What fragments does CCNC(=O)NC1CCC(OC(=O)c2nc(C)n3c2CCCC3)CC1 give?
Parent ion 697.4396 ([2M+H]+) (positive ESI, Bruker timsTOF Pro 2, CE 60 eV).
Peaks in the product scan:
81.0698:4[C6H9+] 89.0724:5[C3H9N2O+] 98.0957:8[C6H12N+] 163.0849:42[C9H11N2O+] 169.1347:100[C9H17N2O+] 170.1278:7 181.0978:81[C9H13N2O2+] 203.0814:80[C11H11N2O2+]
Ion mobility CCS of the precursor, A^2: 269.7
